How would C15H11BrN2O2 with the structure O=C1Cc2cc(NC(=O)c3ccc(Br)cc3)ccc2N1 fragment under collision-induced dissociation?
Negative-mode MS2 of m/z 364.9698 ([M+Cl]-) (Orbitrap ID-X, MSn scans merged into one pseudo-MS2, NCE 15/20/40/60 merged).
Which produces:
peak 173.035 100
peak 78.919 76
peak 328.993 65
peak 41.998 6
peak 130.030 4
peak 145.041 3
peak 148.040 2
